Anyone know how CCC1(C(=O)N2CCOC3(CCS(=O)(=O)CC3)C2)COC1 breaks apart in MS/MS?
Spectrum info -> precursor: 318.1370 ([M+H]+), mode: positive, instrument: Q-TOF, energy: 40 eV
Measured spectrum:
70.030 8 C3H4NO+
79.055 17 C6H7+
81.071 30 C6H9+
83.050 19 C5H7O+
95.050 6 C6H7O+
99.027 7 C5H7S+
113.060 5 C6H9O2+
126.092 4 C7H12NO+
138.092 4 C8H12NO+
145.033 13 C6H9O2S+
163.043 48 C6H11O3S+
166.087 9 C9H12NO2+
188.074 5 C8H14NO2S+
206.085 5 C8H16NO3S+
218.086 9 C9H16NO3S+
270.116 4 C13H20NO3S+
288.127 6 C13H22NO4S+
318.138 100 C14H24NO5S+
